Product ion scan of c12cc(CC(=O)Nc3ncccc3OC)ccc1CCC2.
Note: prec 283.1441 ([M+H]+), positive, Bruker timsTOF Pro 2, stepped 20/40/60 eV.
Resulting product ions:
82.054 8
91.055 17
110.048 60
115.055 6
116.063 10
125.072 93
129.070 4
131.086 47
265.134 7
283.145 100
Collision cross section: 165.8
